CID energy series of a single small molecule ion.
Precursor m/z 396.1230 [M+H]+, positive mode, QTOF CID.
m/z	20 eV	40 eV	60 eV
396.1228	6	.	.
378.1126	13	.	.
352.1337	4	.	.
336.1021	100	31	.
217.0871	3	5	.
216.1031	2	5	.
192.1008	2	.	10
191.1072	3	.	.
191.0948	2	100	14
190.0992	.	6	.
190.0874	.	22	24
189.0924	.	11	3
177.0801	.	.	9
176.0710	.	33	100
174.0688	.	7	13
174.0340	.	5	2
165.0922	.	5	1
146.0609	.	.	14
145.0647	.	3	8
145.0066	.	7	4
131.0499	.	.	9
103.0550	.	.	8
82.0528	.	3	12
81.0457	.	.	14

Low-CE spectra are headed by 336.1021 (C15H18N3O4S+); high-CE spectra are headed by 176.0710 (C10H10NO2+).
fragments: 378.1126 C17H20N3O5S+, 336.1021 C15H18N3O4S+, 191.0948 C11H13NO2+, 190.0874 C11H12NO2+, 189.0924 C12H13O2+, 176.0710 C10H10NO2+, 174.0688 C6H12N3OS+, 82.0528 C4H6N2+
formula: C17H21N3O6S
smiles: COc1cc2c(cc1OC)C(CC(=O)O)N(S(=O)(=O)c1ccnn1C)CC2
name: 2-{6,7-dimethoxy-2-[(1-methyl-1H-pyrazol-5-yl)sulfonyl]-1,2,3,4-tetrahydroisoquinolin-1-yl}acetic acid
